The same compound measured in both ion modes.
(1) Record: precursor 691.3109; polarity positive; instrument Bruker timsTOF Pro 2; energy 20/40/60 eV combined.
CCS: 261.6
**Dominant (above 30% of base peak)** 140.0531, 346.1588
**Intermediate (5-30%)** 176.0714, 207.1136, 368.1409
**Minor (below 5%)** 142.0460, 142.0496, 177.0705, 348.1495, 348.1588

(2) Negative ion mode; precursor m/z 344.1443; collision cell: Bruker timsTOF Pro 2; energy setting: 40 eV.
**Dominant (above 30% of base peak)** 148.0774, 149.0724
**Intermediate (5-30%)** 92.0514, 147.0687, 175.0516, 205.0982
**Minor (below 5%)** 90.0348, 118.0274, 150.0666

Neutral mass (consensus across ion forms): 345.1518 from 691.3109 as [2M+H]+, 345.1516 from 344.1443 as [M-H]-
From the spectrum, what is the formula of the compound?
C18H23N3O2S
Fragment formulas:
from the [2M+H]+ precursor, 207.1136 C11H15N2O2+; 176.0714 C10H10NO2+; 140.0531 C7H10NS+
Deduced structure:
CCC(=O)Nc1cccc(C(=O)N(C)C(C)c2sc(C)nc2C)c1
Name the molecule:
N-[1-(2,4-dimethyl-1,3-thiazol-5-yl)ethyl]-N-methyl-3-propanamidobenzamide
